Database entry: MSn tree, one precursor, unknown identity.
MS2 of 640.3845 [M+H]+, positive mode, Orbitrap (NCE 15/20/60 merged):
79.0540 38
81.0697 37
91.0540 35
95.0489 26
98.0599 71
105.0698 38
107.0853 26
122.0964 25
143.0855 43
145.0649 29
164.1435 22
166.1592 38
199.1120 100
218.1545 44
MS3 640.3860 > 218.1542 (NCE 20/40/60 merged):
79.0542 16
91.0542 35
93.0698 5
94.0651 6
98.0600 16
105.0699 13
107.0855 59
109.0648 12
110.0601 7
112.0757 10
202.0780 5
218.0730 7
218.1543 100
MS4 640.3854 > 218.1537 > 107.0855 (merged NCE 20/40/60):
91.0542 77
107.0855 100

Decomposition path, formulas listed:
C37H54NO8+ -(C23H34O7)-> C14H20NO+ -(C6H9NO)-> C8H11+
1. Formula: C37H53NO8
2. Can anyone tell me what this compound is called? Moxidectin
3. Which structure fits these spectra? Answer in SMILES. CON=C1CC2(CC3CC(CC=C(C)CC(C)C=CC=C4COC5C(O)C(C)=CC(C(=O)O3)C45O)O2)OC(C(C)=CC(C)C)C1C
